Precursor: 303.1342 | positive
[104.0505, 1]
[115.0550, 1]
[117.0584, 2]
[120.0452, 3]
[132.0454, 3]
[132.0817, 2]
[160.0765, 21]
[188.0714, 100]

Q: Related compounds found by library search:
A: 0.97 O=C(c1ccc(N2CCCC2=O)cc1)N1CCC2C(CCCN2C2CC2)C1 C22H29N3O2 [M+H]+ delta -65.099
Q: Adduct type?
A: [M+H]+
Q: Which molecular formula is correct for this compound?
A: C16H18N2O4
Q: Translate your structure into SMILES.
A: O=C(O)C1CCCN1C(=O)c1ccc(N2CCCC2=O)cc1
Q: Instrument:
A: Bruker timsTOF Pro 2
Q: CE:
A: 40 eV
Q: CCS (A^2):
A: 173.2
